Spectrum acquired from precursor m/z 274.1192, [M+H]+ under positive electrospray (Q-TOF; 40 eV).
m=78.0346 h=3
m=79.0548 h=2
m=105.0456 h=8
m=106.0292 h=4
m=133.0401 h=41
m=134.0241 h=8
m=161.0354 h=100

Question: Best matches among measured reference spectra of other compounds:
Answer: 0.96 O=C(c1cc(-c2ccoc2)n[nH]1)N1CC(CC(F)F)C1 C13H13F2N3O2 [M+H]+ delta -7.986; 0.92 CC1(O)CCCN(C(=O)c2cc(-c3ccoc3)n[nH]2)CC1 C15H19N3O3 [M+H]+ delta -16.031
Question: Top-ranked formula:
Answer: C14H15N3O3
Question: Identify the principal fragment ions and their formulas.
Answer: 161.0354 C8H5N2O2+; 133.0401 C7H5N2O+; 106.0292 C6H4NO+; 105.0456 C6H5N2+
Question: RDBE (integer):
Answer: 9
Question: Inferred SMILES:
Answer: [nH]1nc(-c2ccoc2)cc1C(=O)N1CC2C(CO)C2C1
